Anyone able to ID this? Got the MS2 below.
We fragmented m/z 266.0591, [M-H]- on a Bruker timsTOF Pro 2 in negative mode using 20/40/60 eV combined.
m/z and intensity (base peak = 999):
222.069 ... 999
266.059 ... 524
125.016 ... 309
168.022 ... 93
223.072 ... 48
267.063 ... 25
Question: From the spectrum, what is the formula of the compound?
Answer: C13H14ClNO3
Question: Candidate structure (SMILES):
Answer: c1(Cl)ccc(C(=O)N2CCC(C(=O)O)C2)c(C)c1
Question: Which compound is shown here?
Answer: 1-(4-chloro-2-methylbenzoyl)pyrrolidine-3-carboxylic acid
